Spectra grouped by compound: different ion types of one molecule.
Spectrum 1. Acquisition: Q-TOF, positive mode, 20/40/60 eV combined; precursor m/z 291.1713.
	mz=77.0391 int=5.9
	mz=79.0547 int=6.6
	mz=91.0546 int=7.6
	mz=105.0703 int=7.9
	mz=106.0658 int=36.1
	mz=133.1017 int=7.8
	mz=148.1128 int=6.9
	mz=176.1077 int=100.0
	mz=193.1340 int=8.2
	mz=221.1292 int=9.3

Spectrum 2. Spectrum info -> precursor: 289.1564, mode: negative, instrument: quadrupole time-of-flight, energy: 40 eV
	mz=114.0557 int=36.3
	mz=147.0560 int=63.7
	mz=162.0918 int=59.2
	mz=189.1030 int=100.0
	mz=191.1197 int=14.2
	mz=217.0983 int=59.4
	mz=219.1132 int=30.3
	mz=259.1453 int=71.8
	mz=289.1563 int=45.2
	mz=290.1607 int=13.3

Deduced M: 290.1640 from 291.1713 as [M+H]+; 290.1637 from 289.1564 as [M-H]-.
Which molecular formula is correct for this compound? C16H22N2O3
Note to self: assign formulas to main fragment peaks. from the [M+H]+ precursor, 221.1292 C12H17N2O2+; 193.1340 C11H17N2O+; 176.1077 C11H14NO+; 106.0658 C7H8N+; 91.0546 C7H7+
Tentative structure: CC(C)C(=O)Nc1cccc(CNC(=O)C2CCOC2)c1
